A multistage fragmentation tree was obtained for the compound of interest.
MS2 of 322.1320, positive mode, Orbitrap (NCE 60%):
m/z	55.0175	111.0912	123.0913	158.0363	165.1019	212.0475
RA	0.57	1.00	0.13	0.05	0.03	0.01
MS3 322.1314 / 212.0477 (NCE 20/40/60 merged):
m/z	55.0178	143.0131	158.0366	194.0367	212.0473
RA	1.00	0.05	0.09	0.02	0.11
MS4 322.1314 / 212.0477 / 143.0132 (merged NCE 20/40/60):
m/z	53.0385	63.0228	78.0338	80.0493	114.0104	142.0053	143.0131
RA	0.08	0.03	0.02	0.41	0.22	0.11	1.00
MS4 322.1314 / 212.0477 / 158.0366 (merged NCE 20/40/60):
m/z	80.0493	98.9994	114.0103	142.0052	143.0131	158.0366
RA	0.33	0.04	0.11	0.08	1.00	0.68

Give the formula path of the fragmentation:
C16H21ClN3O2+, minus C6H10N2 gives C10H11ClNO2+, minus CH8ClN gives C9H3O2+
C16H21ClN3O2+, minus C6H10N2 gives C10H11ClNO2+, minus C3H2O gives C7H9ClNO+
Adduct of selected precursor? [M+H]+. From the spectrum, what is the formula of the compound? C16H20ClN3O2. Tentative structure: COc1ccc(Cl)cc1NC(=O)CCn1nc(C)c(C)c1C.
